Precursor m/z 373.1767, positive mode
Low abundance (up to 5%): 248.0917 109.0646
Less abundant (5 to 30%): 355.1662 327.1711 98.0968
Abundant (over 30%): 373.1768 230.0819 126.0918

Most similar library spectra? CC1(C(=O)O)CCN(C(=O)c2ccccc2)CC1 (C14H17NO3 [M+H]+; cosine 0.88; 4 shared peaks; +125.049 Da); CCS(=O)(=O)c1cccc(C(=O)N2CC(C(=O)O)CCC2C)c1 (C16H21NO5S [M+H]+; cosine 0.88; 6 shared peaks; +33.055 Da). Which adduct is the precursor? [M+H]+. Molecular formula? C20H24N2O5. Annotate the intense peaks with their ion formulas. 355.1662 C20H23N2O4+; 327.1711 C19H23N2O3+; 230.0819 C13H12NO3+; 126.0918 C7H12NO+; 98.0968 C6H12N+. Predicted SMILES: N1(C(=O)c2ccc3c(c2)C(=O)N(CCCC)C3=O)CC(C(=O)O)CCC1C. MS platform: Bruker timsTOF Pro 2. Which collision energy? 20 eV. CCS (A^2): 198.2.
